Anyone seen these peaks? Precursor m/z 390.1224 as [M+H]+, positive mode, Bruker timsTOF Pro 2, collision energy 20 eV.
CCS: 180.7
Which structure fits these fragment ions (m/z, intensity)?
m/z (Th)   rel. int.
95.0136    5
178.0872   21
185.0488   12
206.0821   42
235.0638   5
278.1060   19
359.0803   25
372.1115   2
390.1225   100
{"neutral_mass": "389.1142", "formula": "C19H20ClN3O4", "neutral_losses": "CH5N (methylamine) to 359.0803", "smiles": "CNC(=O)c1cc(NC(=O)C2CCN(C(=O)c3ccoc3)CC2)ccc1Cl"}
